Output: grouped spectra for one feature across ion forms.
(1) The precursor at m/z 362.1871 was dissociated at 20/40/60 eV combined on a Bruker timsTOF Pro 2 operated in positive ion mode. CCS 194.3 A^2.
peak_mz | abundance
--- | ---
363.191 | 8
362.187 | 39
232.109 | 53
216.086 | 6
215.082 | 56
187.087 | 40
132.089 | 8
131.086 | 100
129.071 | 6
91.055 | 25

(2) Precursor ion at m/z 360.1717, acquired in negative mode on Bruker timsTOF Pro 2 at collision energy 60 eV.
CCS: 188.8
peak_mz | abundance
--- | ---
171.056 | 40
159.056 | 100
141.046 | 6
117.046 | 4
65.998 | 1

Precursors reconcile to 361.1798 from 362.1871 as [M+H]+, 361.1790 from 360.1717 as [M-H]-.
What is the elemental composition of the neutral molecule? C22H23N3O2
Which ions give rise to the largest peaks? from the [M-H]- precursor, 171.056 C10H7N2O-, 159.056 C9H7N2O-, 141.046 C9H5N2-, 117.046 C7H5N2-
Q: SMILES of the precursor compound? O=C(CCCc1nc2ccccc2c(=O)[nH]1)NC1CCCc2ccccc21
